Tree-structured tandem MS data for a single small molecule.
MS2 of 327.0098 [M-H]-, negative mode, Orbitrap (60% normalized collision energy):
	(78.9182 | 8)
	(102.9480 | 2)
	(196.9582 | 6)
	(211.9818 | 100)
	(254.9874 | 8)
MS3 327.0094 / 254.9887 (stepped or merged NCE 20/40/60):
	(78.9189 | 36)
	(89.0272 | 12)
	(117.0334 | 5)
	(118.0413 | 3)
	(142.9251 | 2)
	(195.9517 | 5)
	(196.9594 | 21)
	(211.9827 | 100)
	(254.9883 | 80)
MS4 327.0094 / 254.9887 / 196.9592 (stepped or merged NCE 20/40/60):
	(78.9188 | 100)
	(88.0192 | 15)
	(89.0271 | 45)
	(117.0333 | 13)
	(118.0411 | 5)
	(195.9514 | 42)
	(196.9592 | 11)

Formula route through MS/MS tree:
C11H12BrN4O3-, minus C3H4O2 gives C8H8BrN4O-
- Which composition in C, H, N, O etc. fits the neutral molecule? C11H13BrN4O3
- Please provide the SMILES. CC(C)c1nn2cnn(CCC(=O)O)c(=O)c2c1Br
- Annotated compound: 3-[3-bromo-4-oxo-2-(propan-2-yl)pyrazolo[1,5-d][1,2,4]triazin-5(4H)-yl]propanoic acid
